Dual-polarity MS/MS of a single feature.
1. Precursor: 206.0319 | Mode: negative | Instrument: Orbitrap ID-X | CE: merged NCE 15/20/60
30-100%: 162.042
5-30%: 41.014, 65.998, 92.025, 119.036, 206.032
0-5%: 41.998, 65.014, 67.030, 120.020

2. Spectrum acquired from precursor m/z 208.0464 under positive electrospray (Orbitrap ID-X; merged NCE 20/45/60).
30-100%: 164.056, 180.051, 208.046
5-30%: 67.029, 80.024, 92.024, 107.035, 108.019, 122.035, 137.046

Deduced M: 207.0392 from 206.0319 as [M-H]-, 207.0391 from 208.0464 as [M+H]+.
Which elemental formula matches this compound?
C7H5N5O3
Main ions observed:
from the [M+H]+ precursor, 180.051 C6H6N5O2+, 164.056 C6H6N5O+
State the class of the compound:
Pteridines and derivatives
Metabolite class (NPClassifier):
Alkaloids > Pseudoalkaloids
Molecular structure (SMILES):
Nc1nc(=O)c2nc(C(=O)O)cnc2[nH]1
What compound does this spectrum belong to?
pterin-6-carboxylic acid
